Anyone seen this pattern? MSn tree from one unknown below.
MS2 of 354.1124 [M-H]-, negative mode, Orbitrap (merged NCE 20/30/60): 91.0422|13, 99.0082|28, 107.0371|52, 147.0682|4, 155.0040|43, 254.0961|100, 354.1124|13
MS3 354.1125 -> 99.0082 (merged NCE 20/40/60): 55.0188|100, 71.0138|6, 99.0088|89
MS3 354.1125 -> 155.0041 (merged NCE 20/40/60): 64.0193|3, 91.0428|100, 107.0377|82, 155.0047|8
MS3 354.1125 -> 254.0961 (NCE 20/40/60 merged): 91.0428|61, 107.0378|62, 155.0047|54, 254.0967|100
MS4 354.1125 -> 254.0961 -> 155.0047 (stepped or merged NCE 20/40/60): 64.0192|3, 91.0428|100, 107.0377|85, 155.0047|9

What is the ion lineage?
C15H20N3O5S- -(C11H17N3O2S)-> C4H3O3-
C15H20N3O5S- -(C9H15N2O3)-> C6H5NO2S-
C15H20N3O5S- -(C4H4O3)-> C11H16N3O2S- -(C5H11N2)-> C6H5NO2S-
Chemical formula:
C15H21N3O5S
Translate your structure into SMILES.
CN1CCN(S(=O)(=O)c2ccc(NC(=O)CCC(=O)O)cc2)CC1
